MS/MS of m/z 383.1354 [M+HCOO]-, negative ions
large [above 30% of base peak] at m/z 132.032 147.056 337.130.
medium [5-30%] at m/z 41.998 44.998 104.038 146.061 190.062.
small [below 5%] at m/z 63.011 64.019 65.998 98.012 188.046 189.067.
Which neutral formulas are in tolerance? C10H22N6O5S (-0.1 ppm), C18H18N4O3 (-2.1 ppm), C17H26Cl2F2 (-2.3 ppm); 30 CHNOPSFCl formulas within 5 ppm
Formula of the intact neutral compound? C18H18N4O3
rdbe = 12
Functional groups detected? amide; methoxy; benzene ring; pyridine; pyrazole
Annotated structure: COc1ccn2ncc(C(=O)NC(Cc3ccccc3)C(N)=O)c2c1
MS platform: Orbitrap ID-X, MSn scans merged into one pseudo-MS2
Energy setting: merged NCE 15/20/40/60
